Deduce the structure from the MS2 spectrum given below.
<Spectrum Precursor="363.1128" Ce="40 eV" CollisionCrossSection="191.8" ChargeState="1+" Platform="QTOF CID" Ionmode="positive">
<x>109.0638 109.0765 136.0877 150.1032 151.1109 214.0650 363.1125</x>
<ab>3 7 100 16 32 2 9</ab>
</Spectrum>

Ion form [M+H]+; neutral M computed as 363.1128 - 1.0073 = 362.1055.
Mass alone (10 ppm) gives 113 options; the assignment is C16H18N4O4S, error +1.8 ppm, RDBE 10.
Top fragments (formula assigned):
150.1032 C8H12N3+, loss of C8H7NO4S
136.0877 C7H10N3+, loss of C9H9NO4S
Substructure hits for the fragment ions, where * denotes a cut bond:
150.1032 *Nc1cnc(C(C)(C)C)nc1
Match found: C16H18N4O4S / Cn1c(=O)oc2cc(S(=O)(=O)Nc3cnc(C(C)(C)C)nc3)ccc21
